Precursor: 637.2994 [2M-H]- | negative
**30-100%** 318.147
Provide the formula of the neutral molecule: C16H21N3O4. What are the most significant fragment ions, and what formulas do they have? 318.147 C16H20N3O4-. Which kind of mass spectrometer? Bruker timsTOF Pro 2. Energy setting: 20 eV. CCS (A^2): 249.9.
